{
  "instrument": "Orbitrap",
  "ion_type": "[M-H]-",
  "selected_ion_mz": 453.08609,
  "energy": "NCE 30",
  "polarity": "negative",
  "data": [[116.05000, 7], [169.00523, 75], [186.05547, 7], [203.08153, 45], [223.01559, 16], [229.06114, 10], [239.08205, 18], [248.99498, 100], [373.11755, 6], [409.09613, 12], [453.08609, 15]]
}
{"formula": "C23H19ClN2O6", "smiles": "Cc1c(CC(=O)NC(Cc2c[nH]c3ccccc23)C(=O)O)c(=O)oc2cc(O)c(Cl)cc12"}
